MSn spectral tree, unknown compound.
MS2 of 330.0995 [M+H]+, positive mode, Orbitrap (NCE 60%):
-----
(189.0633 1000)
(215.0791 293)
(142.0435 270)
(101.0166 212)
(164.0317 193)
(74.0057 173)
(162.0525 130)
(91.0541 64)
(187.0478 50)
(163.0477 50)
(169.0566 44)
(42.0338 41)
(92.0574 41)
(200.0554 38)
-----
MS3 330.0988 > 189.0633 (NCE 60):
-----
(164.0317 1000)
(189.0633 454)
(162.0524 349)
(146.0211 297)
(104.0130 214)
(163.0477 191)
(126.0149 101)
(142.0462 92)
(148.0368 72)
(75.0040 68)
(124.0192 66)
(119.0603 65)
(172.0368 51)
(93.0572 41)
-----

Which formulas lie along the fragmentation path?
C13H15F3N5S+ -(C5H7N3S)-> C8H8F3N2+
Question: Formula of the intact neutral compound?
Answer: C13H14F3N5S
Question: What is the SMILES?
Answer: Cc1nsc(N2CCN(c3ccc(C(F)(F)F)cn3)CC2)n1
Question: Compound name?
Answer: 1-(3-methyl-1,2,4-thiadiazol-5-yl)-4-[5-(trifluoromethyl)pyridin-2-yl]piperazine
